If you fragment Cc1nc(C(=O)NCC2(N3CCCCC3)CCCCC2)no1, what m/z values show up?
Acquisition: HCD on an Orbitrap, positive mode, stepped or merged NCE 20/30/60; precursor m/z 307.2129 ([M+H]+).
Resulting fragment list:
Major (> 30 %): 86.096 [C5H12N+],95.085 [C7H11+],222.124 [C11H16N3O2+],307.213 [C16H27N4O2+]. Moderate (5–30 %): 43.018 [C2H3O+],67.054 [C5H7+],93.069 [C7H9+],128.045 [C4H6N3O2+],180.113 [C9H14N3O+]. Minor (≤ 5 %): 44.013 [CH2NO+],55.054 [C4H7+],69.070 [C5H9+],98.035 [C3H4N3O+],110.096 [C7H12N+],132.081,219.161 [C12H19N4+].
